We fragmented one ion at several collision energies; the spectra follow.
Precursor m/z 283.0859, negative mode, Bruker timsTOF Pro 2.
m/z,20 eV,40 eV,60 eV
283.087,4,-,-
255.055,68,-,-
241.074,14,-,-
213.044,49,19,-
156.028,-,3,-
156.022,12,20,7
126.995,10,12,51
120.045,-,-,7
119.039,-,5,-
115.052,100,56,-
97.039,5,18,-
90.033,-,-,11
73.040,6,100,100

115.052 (C4H7N2O2-) rules the low-energy spectrum, and 73.040 (C2H5N2O-) rules the high-energy one.
How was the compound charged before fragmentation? [M-H]-. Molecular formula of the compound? C13H17ClN2O3. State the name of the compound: N-[(4-chloro-2-ethoxyphenyl)methyl]-2-acetamidoacetamide. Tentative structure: CCOc1cc(Cl)ccc1CNC(=O)CNC(C)=O.
